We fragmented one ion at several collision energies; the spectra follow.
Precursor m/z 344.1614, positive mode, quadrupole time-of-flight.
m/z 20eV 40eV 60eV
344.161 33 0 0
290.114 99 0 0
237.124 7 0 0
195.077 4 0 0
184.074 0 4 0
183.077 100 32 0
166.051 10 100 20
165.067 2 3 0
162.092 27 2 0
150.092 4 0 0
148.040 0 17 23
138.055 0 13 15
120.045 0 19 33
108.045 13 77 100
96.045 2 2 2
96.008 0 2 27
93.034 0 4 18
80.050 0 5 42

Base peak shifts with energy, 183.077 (C8H11N2O3+) first, then 108.045 (C6H6NO+) at the top of the ramp.
1. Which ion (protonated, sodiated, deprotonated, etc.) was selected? [M+H]+
2. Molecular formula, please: C18H21N3O4
3. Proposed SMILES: O=C(NCc1ccc(OCC2CC2)nc1)c1ncoc1C1CCCO1
4. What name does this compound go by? N-{[6-(cyclopropylmethoxy)pyridin-3-yl]methyl}-5-(oxolan-2-yl)-1,3-oxazole-4-carboxamide
